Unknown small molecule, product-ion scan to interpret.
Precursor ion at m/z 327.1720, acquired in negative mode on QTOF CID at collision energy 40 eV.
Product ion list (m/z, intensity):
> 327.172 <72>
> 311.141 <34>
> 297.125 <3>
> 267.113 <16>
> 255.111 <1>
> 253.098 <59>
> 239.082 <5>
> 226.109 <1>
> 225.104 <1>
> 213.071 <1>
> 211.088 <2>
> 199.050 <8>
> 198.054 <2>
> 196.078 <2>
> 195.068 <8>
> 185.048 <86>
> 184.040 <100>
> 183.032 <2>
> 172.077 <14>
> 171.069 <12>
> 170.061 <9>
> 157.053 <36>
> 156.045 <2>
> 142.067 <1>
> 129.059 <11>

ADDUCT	[M-H]-
FORMULA	C19H24N2O3
GROUPS	amide, methoxy, benzene ring, morpholine
SMILES	COc1cccc(-c2c[nH]cc2C(=O)N2CC(C)OC(C)(C)C2)c1
